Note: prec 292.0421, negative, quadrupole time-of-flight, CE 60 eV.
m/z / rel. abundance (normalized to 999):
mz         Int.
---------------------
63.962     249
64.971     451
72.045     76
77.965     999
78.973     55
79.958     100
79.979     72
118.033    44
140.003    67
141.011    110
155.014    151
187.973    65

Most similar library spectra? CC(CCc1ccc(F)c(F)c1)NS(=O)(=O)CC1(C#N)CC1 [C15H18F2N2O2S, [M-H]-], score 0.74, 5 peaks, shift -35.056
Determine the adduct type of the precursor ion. [M-H]-
Neutral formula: C11H16ClNO4S
Looking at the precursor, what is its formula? C11H15ClNO4S-
Fragment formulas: 141.011 C7H6ClO-, 79.979 H2NO2S-, 79.958 O3S-, 78.973 HNO2S-, 77.965 NO2S-, 72.045 C3H6NO-, 64.971 HO2S-, 63.962 O2S-
Identify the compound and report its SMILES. COc1cc(C)c(Cl)cc1S(=O)(=O)NCCCO
